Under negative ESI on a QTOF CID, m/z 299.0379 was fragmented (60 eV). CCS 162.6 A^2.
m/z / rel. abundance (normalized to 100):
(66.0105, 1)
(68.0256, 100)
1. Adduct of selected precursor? [M-H]-
2. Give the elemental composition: C11H13ClN4O2S
3. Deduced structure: CC(Cn1cncn1)NS(=O)(=O)c1ccc(Cl)cc1
